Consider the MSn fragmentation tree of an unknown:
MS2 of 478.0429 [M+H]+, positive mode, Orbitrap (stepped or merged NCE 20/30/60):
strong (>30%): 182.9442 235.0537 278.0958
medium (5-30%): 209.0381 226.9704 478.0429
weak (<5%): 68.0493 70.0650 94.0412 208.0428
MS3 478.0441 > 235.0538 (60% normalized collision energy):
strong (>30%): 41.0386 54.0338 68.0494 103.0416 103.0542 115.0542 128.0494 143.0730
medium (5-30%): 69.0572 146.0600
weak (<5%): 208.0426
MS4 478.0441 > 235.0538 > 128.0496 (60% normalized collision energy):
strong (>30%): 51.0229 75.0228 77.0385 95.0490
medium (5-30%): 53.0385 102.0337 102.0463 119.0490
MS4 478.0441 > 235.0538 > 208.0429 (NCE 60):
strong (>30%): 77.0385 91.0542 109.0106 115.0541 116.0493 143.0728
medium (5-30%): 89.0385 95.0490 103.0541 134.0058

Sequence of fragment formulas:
C20H21BrN3O4S+ -(C9H10BrNO2)-> C11H11N2O2S+ -(C2H5NO2S)-> C9H6N+
C20H21BrN3O4S+ -(C9H10BrNO2)-> C11H11N2O2S+ -(CHN)-> C10H10NO2S+
Neutral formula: C20H20BrN3O4S
Can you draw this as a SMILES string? O=C(OCCN1CCN(C2=NS(=O)(=O)c3ccccc32)CC1)c1ccccc1Br
